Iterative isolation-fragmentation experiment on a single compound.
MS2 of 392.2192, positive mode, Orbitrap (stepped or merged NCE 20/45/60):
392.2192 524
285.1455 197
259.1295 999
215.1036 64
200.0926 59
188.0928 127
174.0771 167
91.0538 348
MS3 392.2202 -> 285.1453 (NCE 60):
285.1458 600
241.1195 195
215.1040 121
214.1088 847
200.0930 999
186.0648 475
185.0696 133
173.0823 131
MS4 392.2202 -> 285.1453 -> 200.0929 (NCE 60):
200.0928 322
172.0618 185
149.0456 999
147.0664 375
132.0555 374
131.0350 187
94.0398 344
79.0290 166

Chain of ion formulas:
C21H26N7O+ -(C7H9N)-> C14H17N6O+ -(C4H7NO)-> C10H10N5+
1. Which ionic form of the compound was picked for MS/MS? [M+H]+
2. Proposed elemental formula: C21H25N7O
3. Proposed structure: n1ccnc2nc(N3CCN(Cc4ccccc4)CC3)nc(N3CCOCC3)c12
